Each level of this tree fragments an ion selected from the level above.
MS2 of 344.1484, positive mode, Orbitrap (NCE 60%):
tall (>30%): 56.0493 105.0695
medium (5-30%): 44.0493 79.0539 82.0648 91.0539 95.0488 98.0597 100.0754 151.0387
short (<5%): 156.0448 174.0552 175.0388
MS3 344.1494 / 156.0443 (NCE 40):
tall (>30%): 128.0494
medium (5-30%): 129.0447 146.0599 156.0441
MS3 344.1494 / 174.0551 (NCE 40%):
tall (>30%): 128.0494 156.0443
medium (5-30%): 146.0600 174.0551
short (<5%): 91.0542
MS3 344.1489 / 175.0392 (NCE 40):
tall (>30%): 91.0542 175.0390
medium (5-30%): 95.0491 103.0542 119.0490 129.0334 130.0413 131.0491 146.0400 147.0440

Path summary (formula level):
C19H22NO5+, minus C9H16O4 gives C10H6NO+
C19H22NO5+, minus C9H14O3 gives C10H8NO2+
C19H22NO5+, minus C9H15NO2 gives C10H7O3+
So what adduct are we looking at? [M+H]+. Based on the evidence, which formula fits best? C19H21NO5. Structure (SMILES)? O=C(O)c1ccc(OCC(O)CN2CCOc3ccccc3C2)cc1.
